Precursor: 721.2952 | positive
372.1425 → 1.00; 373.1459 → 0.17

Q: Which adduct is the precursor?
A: [2M+Na]+
Q: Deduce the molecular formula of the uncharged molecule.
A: C18H23NO6
Q: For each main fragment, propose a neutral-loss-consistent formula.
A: 372.1425 C18H23NNaO6+
Q: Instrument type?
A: Bruker timsTOF Pro 2
Q: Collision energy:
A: 20 eV
Q: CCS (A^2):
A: 249.5
